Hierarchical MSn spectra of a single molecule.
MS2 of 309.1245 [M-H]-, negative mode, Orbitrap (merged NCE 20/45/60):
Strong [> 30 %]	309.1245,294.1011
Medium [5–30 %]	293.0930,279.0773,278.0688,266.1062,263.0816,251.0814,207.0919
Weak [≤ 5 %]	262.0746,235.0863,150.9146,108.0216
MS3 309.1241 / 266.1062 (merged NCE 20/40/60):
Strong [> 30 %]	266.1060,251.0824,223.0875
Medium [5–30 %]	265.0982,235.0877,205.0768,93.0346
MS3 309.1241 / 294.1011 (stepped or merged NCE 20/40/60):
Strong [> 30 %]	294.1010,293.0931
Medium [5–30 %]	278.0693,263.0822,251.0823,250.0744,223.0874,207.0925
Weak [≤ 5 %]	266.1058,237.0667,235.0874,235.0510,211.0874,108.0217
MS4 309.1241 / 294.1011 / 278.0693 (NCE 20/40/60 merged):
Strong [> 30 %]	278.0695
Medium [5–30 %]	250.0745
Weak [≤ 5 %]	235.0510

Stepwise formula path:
C18H17N2O3-, minus C2H3O gives C16H14N2O2-
C18H17N2O3-, minus CH3 gives C17H14N2O3-, minus CH4 gives C16H10N2O3-
{"formula": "C18H18N2O3", "smiles": "COc1ccc(-c2n[nH]c(C)c2-c2ccccc2OC)c(O)c1"}
